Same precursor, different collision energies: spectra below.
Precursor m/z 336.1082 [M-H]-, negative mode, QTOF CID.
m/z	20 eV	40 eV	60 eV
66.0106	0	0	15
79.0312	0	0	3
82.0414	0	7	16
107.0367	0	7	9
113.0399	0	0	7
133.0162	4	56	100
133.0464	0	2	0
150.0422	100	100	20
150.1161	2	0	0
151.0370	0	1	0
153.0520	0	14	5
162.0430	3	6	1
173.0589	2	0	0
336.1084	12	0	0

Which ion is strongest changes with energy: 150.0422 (C5H4N5O-) at the low end, 133.0162 (C5HN4O-) at the high end.
{"fragments": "153.0520 C9H7F2-, 150.0422 C5H4N5O-, 133.0162 C5HN4O-", "formula": "C15H14F3N5O", "smiles": "CC(CNc1nc(=O)c2cn[nH]c2[nH]1)c1ccc(C(F)(F)F)cc1", "name": "6-({2-[4-(trifluoromethyl)phenyl]propyl}amino)-1H,4H,7H-pyrazolo[3,4-d]pyrimidin-4-one"}
